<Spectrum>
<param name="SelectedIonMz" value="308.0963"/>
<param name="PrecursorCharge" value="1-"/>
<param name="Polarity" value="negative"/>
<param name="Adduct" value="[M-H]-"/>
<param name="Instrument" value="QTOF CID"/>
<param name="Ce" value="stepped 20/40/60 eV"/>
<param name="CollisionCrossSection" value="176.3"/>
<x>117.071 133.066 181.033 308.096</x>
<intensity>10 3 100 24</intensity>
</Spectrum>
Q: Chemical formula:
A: C15H19NO4S
Q: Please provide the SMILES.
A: CC1CCN(S(=O)(=O)c2ccc3c(c2)CCC3)C1C(=O)O
Q: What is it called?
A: 1-(2,3-dihydro-1H-indene-5-sulfonyl)-3-methylpyrrolidine-2-carboxylic acid
